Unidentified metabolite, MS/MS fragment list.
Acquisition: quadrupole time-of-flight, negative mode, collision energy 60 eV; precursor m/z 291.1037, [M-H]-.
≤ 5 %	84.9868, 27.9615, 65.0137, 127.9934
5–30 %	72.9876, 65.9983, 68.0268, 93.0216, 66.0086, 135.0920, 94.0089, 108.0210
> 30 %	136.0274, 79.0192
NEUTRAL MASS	292.1106
PRECURSOR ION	C12H15N6OS-
FRAGMENTS	93.0216 C3HN4-, 84.9868 C2HN2S-, 68.0268 C2H2N3-, 66.0086 C2N3-
FORMULA	C12H16N6OS
RDBE	8
SMILES	O=C(Nc1nnc(CC2CCCCC2)s1)c1c[nH]nn1
